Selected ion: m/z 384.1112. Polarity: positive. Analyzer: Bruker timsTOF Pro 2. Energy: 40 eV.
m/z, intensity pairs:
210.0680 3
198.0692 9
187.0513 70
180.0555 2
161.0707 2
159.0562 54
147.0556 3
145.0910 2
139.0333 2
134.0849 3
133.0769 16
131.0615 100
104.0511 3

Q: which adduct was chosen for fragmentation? [M+H]+
Based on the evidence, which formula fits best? C20H18ClN3O3
Common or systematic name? 1-{2-[(2S)-2-(4-chlorophenyl)morpholin-4-yl]-2-oxoethyl}-1,2-dihydroquinoxalin-2-one
Q: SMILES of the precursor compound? O=C(Cn1c(=O)cnc2ccccc21)N1CCOC(c2ccc(Cl)cc2)C1
